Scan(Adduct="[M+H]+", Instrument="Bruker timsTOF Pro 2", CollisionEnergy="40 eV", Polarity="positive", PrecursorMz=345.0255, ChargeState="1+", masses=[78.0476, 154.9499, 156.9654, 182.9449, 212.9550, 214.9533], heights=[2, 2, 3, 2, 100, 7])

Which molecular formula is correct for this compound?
C13H14BrFN2O3
Formula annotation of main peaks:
212.9550 C8H6BrO2+
Anyone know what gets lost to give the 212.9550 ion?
C5H9FN2O
Structure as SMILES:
NC(=O)C1CC(F)CN1Cc1cc2c(cc1Br)OCO2
